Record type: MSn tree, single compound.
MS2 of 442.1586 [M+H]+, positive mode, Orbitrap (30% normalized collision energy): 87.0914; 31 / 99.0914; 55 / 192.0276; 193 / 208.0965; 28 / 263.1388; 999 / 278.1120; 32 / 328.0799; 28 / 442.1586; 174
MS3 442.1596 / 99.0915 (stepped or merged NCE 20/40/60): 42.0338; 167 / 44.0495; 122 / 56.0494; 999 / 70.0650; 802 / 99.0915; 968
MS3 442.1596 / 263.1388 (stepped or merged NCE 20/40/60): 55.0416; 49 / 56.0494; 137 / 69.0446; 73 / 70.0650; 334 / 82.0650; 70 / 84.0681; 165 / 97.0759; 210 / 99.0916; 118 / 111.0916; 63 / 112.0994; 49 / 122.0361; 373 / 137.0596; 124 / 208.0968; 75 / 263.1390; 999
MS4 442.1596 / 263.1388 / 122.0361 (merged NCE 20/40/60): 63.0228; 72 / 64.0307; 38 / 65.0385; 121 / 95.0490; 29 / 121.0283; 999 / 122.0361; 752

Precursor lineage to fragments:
C23H25FN3O3S+, minus C18H14FNO3S gives C5H11N2+
C23H25FN3O3S+, minus C9H6FNS gives C14H19N2O3+, minus C7H13N2O gives C7H6O2+
Question: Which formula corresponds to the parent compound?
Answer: C23H24FN3O3S
Question: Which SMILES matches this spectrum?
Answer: COc1ccccc1OCC(=O)N1CCN(Cc2nc(-c3ccc(F)cc3)cs2)CC1
